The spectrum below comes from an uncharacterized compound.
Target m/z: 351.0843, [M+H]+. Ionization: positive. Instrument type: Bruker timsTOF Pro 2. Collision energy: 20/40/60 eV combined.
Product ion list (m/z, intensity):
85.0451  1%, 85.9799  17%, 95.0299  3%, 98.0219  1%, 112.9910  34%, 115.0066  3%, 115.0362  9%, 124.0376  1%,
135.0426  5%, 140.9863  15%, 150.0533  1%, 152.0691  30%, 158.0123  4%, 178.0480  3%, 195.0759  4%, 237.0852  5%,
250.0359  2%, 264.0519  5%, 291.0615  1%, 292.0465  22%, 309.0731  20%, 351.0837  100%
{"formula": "C13H14ClF3N4O2", "smiles": "CC(=O)NC1CCC(C(F)(F)F)N(C(=O)c2ncncc2Cl)C1"}
